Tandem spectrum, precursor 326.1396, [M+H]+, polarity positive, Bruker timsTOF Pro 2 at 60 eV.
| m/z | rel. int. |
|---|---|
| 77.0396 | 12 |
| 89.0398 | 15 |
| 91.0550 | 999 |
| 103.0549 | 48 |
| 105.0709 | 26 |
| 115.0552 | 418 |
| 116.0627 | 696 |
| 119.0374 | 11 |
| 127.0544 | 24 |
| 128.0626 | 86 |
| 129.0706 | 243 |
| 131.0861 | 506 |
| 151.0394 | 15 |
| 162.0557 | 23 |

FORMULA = C19H19NO4
GROUPS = carboxylic acid; amide; methoxy; benzene ring
SMILES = COc1cc(NC(=O)C2(c3cccc(C)c3)CC2)ccc1C(=O)O
